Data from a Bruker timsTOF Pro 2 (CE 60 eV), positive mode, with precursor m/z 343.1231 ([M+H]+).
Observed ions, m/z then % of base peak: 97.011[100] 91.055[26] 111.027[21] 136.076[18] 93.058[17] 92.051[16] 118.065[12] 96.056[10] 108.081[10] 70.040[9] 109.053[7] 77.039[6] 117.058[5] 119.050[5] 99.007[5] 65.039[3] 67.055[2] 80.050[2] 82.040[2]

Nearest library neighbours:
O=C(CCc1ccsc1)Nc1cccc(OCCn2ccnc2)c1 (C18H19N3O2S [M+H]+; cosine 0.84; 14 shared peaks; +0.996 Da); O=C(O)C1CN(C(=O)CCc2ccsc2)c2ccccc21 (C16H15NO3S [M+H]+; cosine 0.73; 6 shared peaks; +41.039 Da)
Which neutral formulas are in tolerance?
C11H24Cl2N6S (-0.6 ppm), C12H21F2N2O5P (+0.6 ppm), C17H18N4O2S (+2.3 ppm), C9H14F4N8O2 (-5.1 ppm), C14H22N4O2S2 (-7.6 ppm); 79 CHNOPSFCl formulas within 10 ppm
Which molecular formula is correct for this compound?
C17H18N4O2S
Identify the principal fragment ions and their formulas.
111.027 C6H7S+; 97.011 C5H5S+; 91.055 C7H7+
If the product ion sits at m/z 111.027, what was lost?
C11H12N4O2
Present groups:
amide; benzene ring; thiophene
Give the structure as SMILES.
O=C(CCc1ccsc1)Nc1cccc(OCCn2cncn2)c1
